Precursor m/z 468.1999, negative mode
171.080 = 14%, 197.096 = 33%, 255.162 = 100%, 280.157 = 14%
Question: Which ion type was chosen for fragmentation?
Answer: [M+Cl]-
Question: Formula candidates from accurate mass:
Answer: C21H34ClF2N3O2 (-0.6 ppm), C25H31N5S (+1.1 ppm), C24H35NO4S (+4.2 ppm), C17H36FNO10 (-4.2 ppm); 47 CHNOPSFCl formulas within 5 ppm
Question: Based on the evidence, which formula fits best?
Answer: C25H31N5S
Question: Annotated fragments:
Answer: 255.162 C15H19N4-, 197.096 C12H11N3-, 171.080 C10H9N3-
Question: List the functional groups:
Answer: tertiary amine, aniline nitrogen, benzene ring, pyridine, piperazine
Question: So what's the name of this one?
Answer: 3-[4-METHYL-2-(4-METHYLPIPERAZIN-1-YL)QUINOLIN-6-YL]-1-[2-(3-METHYLPHENYL)ETHYL]THIOUREA
Question: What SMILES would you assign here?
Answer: Cc1cccc(CCNC(=S)Nc2ccc3nc(N4CCN(C)CC4)cc(C)c3c2)c1
Question: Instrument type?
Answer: Orbitrap ID-X
Question: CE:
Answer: NCE 60%
